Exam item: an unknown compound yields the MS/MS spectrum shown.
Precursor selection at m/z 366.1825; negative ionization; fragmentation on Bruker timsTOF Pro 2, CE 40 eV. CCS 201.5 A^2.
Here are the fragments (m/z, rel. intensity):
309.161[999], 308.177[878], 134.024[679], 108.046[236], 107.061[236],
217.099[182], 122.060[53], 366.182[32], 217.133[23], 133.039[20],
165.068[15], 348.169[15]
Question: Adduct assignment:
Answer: [M-H]-
Question: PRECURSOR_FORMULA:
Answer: C21H24N3O3-
Question: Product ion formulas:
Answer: 309.161 C19H21N2O2-, 308.177 C19H22N3O-, 217.099 C12H13N2O2-, 134.024 C7H4NO2-, 122.060 C7H8NO-, 108.046 C6H6NO-, 107.061 C6H7N2-
Question: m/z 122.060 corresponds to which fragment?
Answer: C7H8NO-
Question: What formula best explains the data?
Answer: C21H25N3O3
Question: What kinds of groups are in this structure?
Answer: amide; tertiary amine; benzene ring; piperidine
Question: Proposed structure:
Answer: NC(=O)COc1cccc(NC(=O)C2CCN(Cc3ccccc3)CC2)c1
